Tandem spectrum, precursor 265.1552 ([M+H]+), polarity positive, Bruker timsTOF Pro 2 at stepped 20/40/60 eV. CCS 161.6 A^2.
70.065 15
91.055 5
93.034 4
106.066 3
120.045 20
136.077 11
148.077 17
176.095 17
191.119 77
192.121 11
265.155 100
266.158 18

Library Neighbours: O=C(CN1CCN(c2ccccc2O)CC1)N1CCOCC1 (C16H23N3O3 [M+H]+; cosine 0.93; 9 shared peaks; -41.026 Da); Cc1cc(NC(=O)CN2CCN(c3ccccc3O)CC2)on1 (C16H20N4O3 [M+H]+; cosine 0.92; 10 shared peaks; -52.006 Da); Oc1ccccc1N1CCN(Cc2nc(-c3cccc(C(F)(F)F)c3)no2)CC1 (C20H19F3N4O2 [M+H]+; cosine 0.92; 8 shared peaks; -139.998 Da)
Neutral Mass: 264.1474
Formula: C14H20N2O3
Fragments: 191.119 C11H15N2O+, 176.095 C10H12N2O+, 120.045 C7H6NO+
Rdbe: 6
Groups: ester; phenol; methoxy; tertiary amine; aniline nitrogen; benzene ring; piperazine
Name: methyl 3-[4-(2-hydroxyphenyl)piperazin-1-yl]propanoate
Smiles: COC(=O)CCN1CCN(c2ccccc2O)CC1
